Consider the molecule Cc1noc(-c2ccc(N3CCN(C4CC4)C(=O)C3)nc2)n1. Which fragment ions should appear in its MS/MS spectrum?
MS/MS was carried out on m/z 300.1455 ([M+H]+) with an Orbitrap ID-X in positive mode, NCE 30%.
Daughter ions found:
#MZ,Relative,ion
203.093,100,C10H11N4O+
84.081,14,C5H10N+
272.151,9,C14H18N5O+
96.081,8,C6H10N+
229.109,7,C12H13N4O+
201.077,3,C10H9N4O+
70.065,3,C4H8N+
189.077,3,C9H9N4O+
243.112,3,
217.109,2,C11H13N4O+
